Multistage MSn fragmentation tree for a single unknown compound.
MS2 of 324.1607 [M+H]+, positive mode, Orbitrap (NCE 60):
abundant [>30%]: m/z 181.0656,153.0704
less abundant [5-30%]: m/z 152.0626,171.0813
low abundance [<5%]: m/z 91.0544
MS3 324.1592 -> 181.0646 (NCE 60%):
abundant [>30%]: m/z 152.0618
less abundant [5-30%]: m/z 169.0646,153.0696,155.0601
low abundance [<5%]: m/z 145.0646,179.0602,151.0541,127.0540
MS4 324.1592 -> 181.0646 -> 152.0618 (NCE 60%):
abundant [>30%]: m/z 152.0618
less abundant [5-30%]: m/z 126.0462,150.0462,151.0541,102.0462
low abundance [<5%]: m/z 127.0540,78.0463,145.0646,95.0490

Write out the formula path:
C20H22NO3+ -(C7H13NO2)-> C13H9O+ -(CHO)-> C12H8+
FORMULA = C20H21NO3
SMILES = COC(=O)C1CCCN(C(=O)c2ccc(-c3ccccc3)cc2)C1
